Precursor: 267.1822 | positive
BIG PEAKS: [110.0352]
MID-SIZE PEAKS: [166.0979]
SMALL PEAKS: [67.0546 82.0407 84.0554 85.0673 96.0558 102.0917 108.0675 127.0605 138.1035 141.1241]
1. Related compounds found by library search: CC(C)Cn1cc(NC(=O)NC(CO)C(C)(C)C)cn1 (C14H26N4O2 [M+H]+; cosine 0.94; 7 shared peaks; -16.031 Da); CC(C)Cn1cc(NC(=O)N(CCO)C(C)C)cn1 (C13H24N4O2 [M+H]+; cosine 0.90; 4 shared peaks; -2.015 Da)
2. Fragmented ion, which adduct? [M+H]+
3. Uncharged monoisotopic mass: 266.1743
4. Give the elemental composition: C13H22N4O2
5. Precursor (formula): C13H23N4O2+
6. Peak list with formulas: 166.0979 C8H12N3O+; 110.0352 C4H4N3O+; 82.0407 C3H4N3+
7. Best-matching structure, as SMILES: CC(C)Cn1cc(NC(=O)NC2CCOCC2)cn1
8. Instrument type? Bruker timsTOF Pro 2
9. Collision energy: 40 eV
10. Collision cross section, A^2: 174.5
